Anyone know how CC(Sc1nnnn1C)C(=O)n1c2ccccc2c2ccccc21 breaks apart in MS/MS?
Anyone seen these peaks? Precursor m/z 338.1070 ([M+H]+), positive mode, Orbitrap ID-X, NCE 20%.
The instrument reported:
42.034	3
70.028	54
74.005	12
112.112	3
171.033	100
338.108	3
